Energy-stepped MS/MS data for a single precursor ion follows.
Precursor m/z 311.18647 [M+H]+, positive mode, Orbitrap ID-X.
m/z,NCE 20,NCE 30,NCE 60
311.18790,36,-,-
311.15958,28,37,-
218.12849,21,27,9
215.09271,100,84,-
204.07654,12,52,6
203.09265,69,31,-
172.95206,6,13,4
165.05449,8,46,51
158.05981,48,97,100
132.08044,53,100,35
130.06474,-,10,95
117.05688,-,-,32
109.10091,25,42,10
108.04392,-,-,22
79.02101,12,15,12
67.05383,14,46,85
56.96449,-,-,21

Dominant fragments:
215.09271 C11H11N4O+; 203.09265 C10H11N4O+; 132.08044 C9H10N+; 117.05688 C8H7N+; 109.10091 C8H13+; 108.04392 C6H6NO+; 67.05383 C5H7+
Elemental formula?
C18H22N4O
Translate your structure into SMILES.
Cc1ccc(-n2cc(C(=O)NCCC3=CCCCC3)nn2)cc1
